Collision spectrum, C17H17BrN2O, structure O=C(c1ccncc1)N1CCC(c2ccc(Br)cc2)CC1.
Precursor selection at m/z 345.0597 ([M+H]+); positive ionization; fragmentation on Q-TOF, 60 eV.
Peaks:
mzs = [78.034,79.042,80.050,93.058,94.065,106.066,108.045,115.055,116.062,123.055,129.070,168.965]
intensities = [6,10,100,6,12,7,4,5,7,3,6,8]
assignment = ["C5H4N+","C5H5N+","C5H6N+","C6H7N+","C6H8N+","","C6H6NO+","C9H7+","C9H8+","C6H7N2O+","C10H9+","C7H6Br+"]
